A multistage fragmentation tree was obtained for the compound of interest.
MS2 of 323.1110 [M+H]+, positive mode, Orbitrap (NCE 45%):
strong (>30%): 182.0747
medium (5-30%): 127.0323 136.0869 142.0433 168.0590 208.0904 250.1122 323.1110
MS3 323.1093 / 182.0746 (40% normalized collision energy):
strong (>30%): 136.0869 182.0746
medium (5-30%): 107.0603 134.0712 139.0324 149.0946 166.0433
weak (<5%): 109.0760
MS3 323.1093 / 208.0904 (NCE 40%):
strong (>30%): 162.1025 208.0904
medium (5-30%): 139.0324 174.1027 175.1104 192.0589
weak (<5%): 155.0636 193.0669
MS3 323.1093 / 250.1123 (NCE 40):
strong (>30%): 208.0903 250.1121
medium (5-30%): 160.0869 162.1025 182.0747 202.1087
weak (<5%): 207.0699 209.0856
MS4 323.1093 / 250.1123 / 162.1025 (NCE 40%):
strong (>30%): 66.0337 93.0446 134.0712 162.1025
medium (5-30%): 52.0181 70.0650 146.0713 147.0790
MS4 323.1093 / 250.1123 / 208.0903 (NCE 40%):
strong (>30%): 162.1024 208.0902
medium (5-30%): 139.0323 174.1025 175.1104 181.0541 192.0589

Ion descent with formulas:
C13H19N6S2+, minus C5H7N3S gives C8H12N3S+
C13H19N6S2+, minus C3H5N3S gives C10H14N3S+
FORMULA: C13H18N6S2
NAME: 4-methyl-6-[4-(3-methyl-1,2,4-thiadiazol-5-yl)piperazin-1-yl]-2-(methylsulfanyl)pyrimidine
SMILES: CSc1nc(C)cc(N2CCN(c3nc(C)ns3)CC2)n1
